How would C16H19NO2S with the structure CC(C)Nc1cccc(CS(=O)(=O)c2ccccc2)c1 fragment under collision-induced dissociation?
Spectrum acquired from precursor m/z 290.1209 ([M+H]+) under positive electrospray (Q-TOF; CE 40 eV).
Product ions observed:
large (>30%) | 106.0658 [C7H8N+]
medium (5-30%) | 79.0547 [C6H7+] 77.0389 [C6H5+]
small (<5%) | 90.0470 [C7H6+]
CCS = 170.9
